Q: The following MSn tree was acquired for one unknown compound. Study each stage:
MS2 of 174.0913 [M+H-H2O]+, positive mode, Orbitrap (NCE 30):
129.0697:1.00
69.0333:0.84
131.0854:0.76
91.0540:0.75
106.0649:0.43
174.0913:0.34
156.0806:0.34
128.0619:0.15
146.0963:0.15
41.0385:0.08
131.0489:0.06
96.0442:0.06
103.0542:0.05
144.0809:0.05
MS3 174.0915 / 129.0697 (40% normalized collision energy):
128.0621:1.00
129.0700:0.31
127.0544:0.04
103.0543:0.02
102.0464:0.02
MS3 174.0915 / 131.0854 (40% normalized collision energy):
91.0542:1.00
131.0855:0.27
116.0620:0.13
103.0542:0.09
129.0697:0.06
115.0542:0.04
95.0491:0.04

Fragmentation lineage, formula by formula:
C11H12NO+, minus CH3NO gives C10H9+
C11H12NO+, minus CHNO gives C10H11+
Q: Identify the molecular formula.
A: C11H13NO2
Q: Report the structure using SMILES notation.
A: O=C(O)C1CCNC1c1ccccc1
